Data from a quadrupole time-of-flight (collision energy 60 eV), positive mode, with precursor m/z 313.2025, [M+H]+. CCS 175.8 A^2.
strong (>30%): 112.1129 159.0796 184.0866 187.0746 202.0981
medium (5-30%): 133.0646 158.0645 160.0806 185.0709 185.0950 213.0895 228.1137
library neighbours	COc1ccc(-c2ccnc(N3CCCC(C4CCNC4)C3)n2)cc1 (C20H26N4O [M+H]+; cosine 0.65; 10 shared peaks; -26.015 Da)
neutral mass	312.1950
candidate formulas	C18H24N4O (+0.7 ppm), C10H28N6O3S (+2.8 ppm), C15H25FN4O2 (-3.0 ppm), C13H30FN2O3P (-8.3 ppm); 21 CHNOPSFCl formulas within 10 ppm
formula	C18H24N4O
fragments	202.0981 C11H12N3O+, 187.0746 C10H9N3O+, 112.1129 C7H14N+
groups	methoxy, tertiary amine, benzene ring, piperidine, pyrimidine
smiles	COc1ccc(-c2ccnc(NC3CCN(C)C(C)C3)n2)cc1
